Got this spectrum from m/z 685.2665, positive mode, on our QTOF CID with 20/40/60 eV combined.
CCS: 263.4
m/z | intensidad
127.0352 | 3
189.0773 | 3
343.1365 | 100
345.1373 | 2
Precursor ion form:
[2M+H]+
Formula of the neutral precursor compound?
C18H16F2N4O
Annotated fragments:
343.1365 C18H17F2N4O+; 189.0773 C9H9N4O+
Which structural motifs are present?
amide, benzene ring, aryl fluoride
Deduced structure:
CC(Cc1c(F)cccc1F)NC(=O)c1cccc(-n2cncn2)c1
